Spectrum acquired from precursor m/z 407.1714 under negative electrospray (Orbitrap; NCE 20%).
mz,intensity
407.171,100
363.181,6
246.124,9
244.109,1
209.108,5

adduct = [M-H]-
candidate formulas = C16H33N4O2PS2 (+1.0 ppm), C13H23F3N10S (+1.7 ppm), C22H24N4O4 (-2.6 ppm); 66 CHNOPSFCl formulas within 5 ppm
formula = C22H24N4O4
class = Pyridopyrimidines
smiles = Cc1cc(C(C)Nc2ccccc2C(=O)O)c2nc(N3CCOCC3)cc(=O)n2c1
